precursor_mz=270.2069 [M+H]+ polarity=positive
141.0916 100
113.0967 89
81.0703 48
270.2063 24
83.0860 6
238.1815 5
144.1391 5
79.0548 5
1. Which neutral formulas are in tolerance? C15H27NO3 (+2.0 ppm), C13H24FN5 (-7.2 ppm), C8H24FN7O2 (+7.7 ppm)
2. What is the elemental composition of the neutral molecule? C15H27NO3
3. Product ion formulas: 238.1815 C14H24NO2+; 141.0916 C8H13O2+; 113.0967 C7H13O+; 83.0860 C6H11+; 81.0703 C6H9+
4. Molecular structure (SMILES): COCCC1(C(=O)N(C)CC2CCCCO2)CCC1
5. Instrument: Bruker timsTOF Pro 2
6. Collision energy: 20 eV
7. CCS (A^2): 160.2
